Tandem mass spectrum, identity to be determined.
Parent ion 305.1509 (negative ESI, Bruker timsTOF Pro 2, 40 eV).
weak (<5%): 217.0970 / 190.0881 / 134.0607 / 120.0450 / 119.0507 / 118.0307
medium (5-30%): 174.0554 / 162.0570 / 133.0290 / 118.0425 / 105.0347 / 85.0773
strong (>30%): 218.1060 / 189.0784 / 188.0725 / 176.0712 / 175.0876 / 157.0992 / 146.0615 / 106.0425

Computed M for [M-H]-: 305.1509 + 1.0073 = 306.1582
24 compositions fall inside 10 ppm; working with C16H22N2O4 (+0.7 ppm; RDBE 7).
Annotated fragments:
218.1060 C12H14N2O2-, loss of C4H7O2
189.0784 C11H11NO2-, loss of C5H10NO2
188.0725 C11H10NO2-, loss of C5H11NO2
176.0712 C10H10NO2-, loss of C6H11NO2
175.0876 C10H11N2O-, loss of C6H10O3
157.0992 C7H13N2O2-, loss of C9H8O2
106.0425 C7H6O-, loss of C9H15N2O3
Substructures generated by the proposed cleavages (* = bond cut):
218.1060 *Oc1ccc(CC(=O)N2CCN(*)CC2)cc1
157.0992 *N1CCN(CCC(=O)O)CC1
106.0425 *c1ccc(OC)cc1
Best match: 3-{4-[2-(4-methoxyphenyl)acetyl]piperazin-1-yl}propanoic acid (C16H22N2O4), SMILES COc1ccc(CC(=O)N2CCN(CCC(=O)O)CC2)cc1
